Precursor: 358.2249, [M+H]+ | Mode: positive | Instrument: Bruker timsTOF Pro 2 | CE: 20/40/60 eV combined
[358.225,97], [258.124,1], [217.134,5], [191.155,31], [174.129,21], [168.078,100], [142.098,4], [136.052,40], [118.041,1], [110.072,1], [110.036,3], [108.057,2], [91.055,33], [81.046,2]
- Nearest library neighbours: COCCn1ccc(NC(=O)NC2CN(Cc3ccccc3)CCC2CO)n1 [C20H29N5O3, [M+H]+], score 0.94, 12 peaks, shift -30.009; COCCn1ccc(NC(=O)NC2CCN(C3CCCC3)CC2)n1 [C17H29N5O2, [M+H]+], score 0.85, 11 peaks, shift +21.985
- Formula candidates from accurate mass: C16H28FN5O3 (0.0 ppm), C19H27N5O2 (+3.2 ppm), C19H35NOS2 (+4.5 ppm), C13H32ClN5O4 (+9.4 ppm); 28 CHNOPSFCl formulas within 10 ppm
- Anyone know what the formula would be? C19H27N5O2
- What's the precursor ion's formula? C19H28N5O2+
- Note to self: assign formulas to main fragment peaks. 168.078 C7H10N3O2+, 136.052 C6H6N3O+, 91.055 C7H7+
- Which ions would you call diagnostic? 91.055 = benzyl/tropylium
- Write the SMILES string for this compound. COCCn1ccc(NC(=O)NC2CCN(Cc3ccccc3)CC2)n1
